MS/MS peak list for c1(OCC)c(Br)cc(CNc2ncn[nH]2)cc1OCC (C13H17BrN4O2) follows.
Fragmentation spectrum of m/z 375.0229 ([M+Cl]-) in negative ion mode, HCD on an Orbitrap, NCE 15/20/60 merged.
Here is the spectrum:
+++, over 30%: 78.9183	82.0280	339.0461	375.0217.
